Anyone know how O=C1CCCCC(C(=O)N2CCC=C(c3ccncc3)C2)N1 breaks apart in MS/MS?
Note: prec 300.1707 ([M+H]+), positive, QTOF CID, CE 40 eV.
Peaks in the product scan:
132.082:100 112.077:39 161.108:33 167.082:32 134.097:31 144.082:29 84.082:17 139.087:16 122.061:11 95.050:10 123.056:8 143.074:7
